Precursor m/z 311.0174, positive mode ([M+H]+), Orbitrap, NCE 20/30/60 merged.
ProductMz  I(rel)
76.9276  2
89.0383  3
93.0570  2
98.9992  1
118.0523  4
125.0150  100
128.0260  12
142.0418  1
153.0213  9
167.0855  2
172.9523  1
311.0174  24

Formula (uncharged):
C14H12Cl2N2S
Canonical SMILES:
S=C(NCc1cccc(Cl)c1)Nc1ccc(Cl)cc1
Give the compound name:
N-(3-chlorobenzyl)-N'-(4-chlorophenyl)thiourea
